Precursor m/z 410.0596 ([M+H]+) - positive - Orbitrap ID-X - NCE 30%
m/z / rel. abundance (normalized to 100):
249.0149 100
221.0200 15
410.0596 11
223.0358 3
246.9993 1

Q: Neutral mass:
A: 409.0530
Q: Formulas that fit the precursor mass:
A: C18H14F3N3OS2 (-1.7 ppm), C15H21ClNO6PS (+1.8 ppm), C14H23Cl2F2NO2S2 (+1.9 ppm); 112 CHNOPSFCl formulas within 5 ppm
Q: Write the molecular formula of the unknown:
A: C18H14F3N3OS2
Q: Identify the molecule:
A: 2-(6,7-dihydro-5H-cyclopenta[4,5]thieno[2,3-d]pyrimidin-4-ylsulfanyl)-N-[3-(trifluoromethyl)phenyl]acetamide
Q: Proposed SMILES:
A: O=C(CSc1ncnc2sc3c(c12)CCC3)Nc1cccc(C(F)(F)F)c1
